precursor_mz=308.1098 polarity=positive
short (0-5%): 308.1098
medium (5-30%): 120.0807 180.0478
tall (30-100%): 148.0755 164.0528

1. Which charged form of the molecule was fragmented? [M+H]+
2. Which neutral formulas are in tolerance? C11H13N7O4 (-1.2 ppm), C10H21Cl2F2N3O (-1.5 ppm), C19H17NOS (-1.8 ppm), C13H20Cl2FN3 (+2.3 ppm), C8H19F2N3O5S (+3.8 ppm); 18 CHNOPSFCl formulas within 5 ppm
3. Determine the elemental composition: C19H17NOS
4. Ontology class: Benzenoids > Naphthalenes
5. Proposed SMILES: Cc1cccc(N(C)C(=S)Oc2ccc3ccccc3c2)c1
6. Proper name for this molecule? tolnaftate
7. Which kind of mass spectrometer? Orbitrap ID-X
8. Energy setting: NCE 20%
